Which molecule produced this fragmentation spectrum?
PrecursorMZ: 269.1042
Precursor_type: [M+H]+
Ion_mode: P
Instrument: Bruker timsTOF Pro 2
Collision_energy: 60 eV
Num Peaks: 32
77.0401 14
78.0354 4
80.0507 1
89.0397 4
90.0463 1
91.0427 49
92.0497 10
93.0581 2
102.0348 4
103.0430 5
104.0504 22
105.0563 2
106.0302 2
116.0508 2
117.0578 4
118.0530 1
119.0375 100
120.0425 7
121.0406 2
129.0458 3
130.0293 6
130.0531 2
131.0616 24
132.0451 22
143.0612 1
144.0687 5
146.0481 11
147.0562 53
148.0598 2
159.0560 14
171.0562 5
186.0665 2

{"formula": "C14H12N4O2", "smiles": "C1(c2nc(Cn3c4cccccc-4nc3=O)no2)CC1"}
